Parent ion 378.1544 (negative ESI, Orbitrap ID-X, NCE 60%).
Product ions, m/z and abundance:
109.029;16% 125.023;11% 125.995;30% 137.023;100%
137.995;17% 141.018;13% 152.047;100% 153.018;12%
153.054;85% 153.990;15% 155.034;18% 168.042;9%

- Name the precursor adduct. [M-H]-
- Assign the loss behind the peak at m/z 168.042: C11H16NO3
- What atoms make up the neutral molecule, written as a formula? C19H25NO7
- Which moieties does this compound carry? carboxylic acid, ester, methoxy, tertiary amine, benzene ring, piperidine, pyrrolidine
- Output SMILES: COc1cc(C(=O)OC2(C(=O)O)CC3CCC(C2)N3C)cc(OC)c1OC
